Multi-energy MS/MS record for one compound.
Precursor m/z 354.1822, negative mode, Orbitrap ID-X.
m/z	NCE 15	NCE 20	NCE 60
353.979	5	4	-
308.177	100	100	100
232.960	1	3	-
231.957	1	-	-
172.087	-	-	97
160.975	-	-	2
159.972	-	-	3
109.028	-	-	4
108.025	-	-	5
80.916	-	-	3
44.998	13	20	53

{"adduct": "[M+HCOO]-", "fragments": "308.177 C19H22N3O-, 172.087 C10H10N3-", "formula": "C19H23N3O", "class": "Benzodiazines", "smiles": "Cc1nc2ccc(NC(=O)CC3CC4CCC3C4)cc2nc1C", "name": "2-bicyclo[2.2.1]hept-2-yl-N-(2,3-dimethylquinoxalin-6-yl)acetamide"}
